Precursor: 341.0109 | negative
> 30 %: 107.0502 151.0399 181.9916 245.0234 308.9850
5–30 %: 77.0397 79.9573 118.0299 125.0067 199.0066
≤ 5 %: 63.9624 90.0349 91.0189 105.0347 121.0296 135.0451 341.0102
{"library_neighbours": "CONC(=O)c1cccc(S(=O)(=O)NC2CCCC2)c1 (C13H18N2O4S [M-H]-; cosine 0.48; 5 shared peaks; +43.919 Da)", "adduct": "[M-H]-", "formula": "C12H11ClN4O4S", "fragments": "308.9850 C11H6ClN4O3S-, 181.9916 C7H4NO3S-, 107.0502 C7H7O-", "smiles": "COC(=O)c1ccccc1S(=O)(=O)NNc1ccc(Cl)nn1", "instrument": "Orbitrap ID-X, MSn scans merged into one pseudo-MS2", "collision_energy": "stepped or merged NCE 15/20/40/60"}
